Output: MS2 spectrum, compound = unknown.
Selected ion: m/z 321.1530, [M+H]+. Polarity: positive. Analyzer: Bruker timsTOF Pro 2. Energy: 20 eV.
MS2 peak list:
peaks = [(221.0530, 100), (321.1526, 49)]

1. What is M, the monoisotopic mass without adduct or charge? 320.1449
2. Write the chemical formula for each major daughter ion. 221.0530 C11H7F2N2O+
3. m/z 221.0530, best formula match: C11H7F2N2O+
4. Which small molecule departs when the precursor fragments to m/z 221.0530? C5H12N2
5. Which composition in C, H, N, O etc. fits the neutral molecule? C16H18F2N4O
6. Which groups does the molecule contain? amide, secondary amine, benzene ring, pyrrolidine, pyrazole, aryl fluoride
7. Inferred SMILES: CN(C(=O)c1cn(C)nc1-c1ccc(F)cc1F)C1CCNC1
